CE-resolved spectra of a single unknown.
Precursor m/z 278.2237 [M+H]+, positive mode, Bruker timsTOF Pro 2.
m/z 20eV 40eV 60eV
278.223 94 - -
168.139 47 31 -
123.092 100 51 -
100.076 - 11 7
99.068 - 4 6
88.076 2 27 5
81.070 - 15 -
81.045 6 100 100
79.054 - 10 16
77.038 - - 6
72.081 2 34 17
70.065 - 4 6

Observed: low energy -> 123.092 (C7H11N2+) base peak; high energy -> 81.045 (C4H5N2+) base peak.
FORMULA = C16H27N3O
SMILES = CC(C)n1ccnc1CN1CCOCC(C2CCC2)C1
